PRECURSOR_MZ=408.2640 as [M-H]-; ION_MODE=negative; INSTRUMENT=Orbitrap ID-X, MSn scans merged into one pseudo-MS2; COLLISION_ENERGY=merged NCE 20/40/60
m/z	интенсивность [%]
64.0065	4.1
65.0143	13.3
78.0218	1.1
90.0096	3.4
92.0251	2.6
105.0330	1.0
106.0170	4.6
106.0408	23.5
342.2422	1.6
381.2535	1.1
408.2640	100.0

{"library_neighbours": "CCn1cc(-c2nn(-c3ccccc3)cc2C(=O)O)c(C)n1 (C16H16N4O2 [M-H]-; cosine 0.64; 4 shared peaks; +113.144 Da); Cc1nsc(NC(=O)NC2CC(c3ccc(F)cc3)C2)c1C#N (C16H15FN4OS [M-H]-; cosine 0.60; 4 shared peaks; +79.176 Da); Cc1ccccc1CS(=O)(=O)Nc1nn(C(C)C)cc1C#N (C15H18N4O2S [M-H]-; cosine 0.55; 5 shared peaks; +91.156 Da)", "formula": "C25H35N3O2", "precursor_ion": "C25H34N3O2-", "smiles": "CC1(O)CCC2C(CCC3C2CCC2(C)C(C(=O)Cn4cc(C#N)cn4)CCC32)C1", "name": "Zuranolone"}
